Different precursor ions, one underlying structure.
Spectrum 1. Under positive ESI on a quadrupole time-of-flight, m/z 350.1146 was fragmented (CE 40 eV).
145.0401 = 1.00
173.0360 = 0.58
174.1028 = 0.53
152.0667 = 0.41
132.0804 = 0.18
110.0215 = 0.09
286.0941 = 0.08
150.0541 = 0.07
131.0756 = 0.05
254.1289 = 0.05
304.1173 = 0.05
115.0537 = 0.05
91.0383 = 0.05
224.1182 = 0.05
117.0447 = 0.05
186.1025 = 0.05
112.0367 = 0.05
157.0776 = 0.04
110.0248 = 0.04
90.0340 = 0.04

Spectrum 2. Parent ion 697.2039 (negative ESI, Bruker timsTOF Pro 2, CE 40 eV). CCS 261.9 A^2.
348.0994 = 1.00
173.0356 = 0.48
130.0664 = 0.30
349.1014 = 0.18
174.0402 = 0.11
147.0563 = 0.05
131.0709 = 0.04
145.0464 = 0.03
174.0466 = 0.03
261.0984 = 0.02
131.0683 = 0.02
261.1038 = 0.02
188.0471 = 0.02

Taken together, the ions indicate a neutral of 349.1073 from 350.1146 as [M+H]+; 349.1056 from 697.2039 as [2M-H]-.
1. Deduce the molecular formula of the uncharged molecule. C19H15N3O4
2. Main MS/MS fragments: from the [M+H]+ precursor, 173.0360 C9H5N2O2+; 145.0401 C8H5N2O+; 132.0804 C9H10N+; 117.0447 C7H5N2+; 115.0537 C9H7+
3. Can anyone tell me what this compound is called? 2-(4-oxo-3,4-dihydrophthalazine-1-amido)-2,3-dihydro-1H-indene-2-carboxylic acid
4. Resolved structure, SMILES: O=C(NC1(C(=O)O)Cc2ccccc2C1)c1n[nH]c(=O)c2ccccc12
